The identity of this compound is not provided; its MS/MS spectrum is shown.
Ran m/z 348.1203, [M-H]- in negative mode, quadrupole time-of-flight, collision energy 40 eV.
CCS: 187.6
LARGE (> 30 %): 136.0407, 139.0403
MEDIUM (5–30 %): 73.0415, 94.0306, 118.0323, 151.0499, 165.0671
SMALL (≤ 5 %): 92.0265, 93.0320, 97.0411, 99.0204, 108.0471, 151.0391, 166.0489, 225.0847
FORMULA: C16H19N3O6
SMILES: c1coc(CNC(=O)NCC(=O)NCc2cc(C(=O)OC)c(C)o2)c1
